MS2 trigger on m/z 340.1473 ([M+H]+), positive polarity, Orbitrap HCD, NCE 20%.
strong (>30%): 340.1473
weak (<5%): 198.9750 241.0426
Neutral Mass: 339.1405
Formula: C19H21N3OS
Smiles: CC1CCN(C(=O)Cc2csc3nc(-c4ccccc4)cn23)CC1
